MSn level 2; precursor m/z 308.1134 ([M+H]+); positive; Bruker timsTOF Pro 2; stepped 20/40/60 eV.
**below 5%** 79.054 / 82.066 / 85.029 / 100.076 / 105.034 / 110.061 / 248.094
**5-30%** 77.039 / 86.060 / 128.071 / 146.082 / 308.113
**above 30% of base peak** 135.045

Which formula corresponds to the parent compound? C15H17NO6. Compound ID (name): 2-{4-[2-(1,3-dioxaindan-5-yl)acetyl]morpholin-2-yl}acetic acid. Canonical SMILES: O=C(O)CC1CN(C(=O)Cc2ccc3c(c2)OCO3)CCO1.
